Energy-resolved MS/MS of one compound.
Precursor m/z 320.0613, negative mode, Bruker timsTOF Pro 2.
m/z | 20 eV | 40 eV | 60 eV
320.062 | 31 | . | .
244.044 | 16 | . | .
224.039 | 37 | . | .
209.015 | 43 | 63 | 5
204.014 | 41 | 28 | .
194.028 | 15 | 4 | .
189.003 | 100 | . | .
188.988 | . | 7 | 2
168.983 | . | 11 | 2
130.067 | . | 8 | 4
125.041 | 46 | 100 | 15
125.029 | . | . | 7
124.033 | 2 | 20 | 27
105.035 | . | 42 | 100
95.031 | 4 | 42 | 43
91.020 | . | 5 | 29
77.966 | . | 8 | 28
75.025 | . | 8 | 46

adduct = [M-H]-
formula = C12H16FNO6S
smiles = COCC(C)(NS(=O)(=O)c1cccc(OC)c1F)C(=O)O
